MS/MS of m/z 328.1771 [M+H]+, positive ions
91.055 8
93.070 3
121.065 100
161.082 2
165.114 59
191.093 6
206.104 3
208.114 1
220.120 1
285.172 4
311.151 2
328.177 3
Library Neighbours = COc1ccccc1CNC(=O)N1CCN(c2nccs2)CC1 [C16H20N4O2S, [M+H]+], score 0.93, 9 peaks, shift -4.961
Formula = C17H21N5O2
Fragments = 165.114 C8H13N4+; 121.065 C8H9O+; 91.055 C7H7+
Diagnostic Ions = 91.055 = benzyl/tropylium
Groups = methoxy; urea; benzene ring; piperazine; pyrimidine
Smiles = O(C)c1ccccc1CNC(=O)N1CCN(c2ncccn2)CC1
Instrument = Bruker timsTOF Pro 2
Collision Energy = 20 eV
Ccs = 179.2
